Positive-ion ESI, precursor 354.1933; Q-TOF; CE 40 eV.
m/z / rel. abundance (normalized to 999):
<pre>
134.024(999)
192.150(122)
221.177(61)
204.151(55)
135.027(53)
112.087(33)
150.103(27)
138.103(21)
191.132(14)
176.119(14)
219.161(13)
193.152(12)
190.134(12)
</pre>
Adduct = [M+H]+
Neutral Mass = 353.1852
Precursor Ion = C19H24N5O2+
Fragments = 221.177 C12H21N4+; 204.151 C12H18N3+; 192.150 C11H18N3+; 134.024 C7H4NO2+; 112.087 C5H10N3+
Formula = C19H23N5O2
Rdbe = 11
Groups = amide, nitrile, pyrrolidine, furan
Smiles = Cc1oc(C#N)cc1C(=O)N1CC(c2nc(C(C)C)n[nH]2)C(C2CC2)C1
